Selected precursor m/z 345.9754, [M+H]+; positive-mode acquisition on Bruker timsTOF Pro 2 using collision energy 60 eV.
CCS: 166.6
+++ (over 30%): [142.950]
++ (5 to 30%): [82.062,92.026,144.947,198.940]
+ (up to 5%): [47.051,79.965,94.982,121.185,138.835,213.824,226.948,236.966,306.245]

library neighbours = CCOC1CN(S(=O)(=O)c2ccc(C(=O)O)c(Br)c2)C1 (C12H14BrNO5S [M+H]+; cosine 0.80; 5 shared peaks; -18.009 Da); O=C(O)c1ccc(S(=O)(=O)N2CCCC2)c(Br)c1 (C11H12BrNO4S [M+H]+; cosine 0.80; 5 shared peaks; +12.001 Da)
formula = C12H12BrNO4S
fragments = 198.940 C7H4BrO2+, 92.026 C6H4O+
name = 2-bromo-4-(1,2,3,6-tetrahydropyridine-1-sulfonyl)benzoic acid
smiles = O=C(O)c1ccc(S(=O)(=O)N2CC=CCC2)cc1Br
